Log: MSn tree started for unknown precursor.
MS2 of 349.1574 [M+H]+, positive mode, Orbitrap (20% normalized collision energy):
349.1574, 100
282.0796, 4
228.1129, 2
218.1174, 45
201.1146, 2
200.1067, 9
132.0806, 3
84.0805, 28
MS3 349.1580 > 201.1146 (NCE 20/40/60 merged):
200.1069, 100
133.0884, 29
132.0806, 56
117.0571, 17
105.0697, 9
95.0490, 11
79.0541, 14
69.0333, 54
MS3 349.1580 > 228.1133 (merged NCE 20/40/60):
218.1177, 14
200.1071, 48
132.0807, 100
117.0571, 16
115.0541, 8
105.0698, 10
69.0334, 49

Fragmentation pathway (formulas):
C18H25N2O3S+ -(C5H10NO2S)-> C13H15NO+
Q: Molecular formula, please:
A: C18H24N2O3S
Q: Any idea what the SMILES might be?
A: Cc1cc2c(cc1S(=O)(=O)N1CCCCC1)N(C(=O)C1CC1)CC2
Q: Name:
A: 1-CYCLOPROPANECARBONYL-5-METHYL-6-(PIPERIDINE-1-SULFONYL)-2,3-DIHYDRO-1H-INDOLE
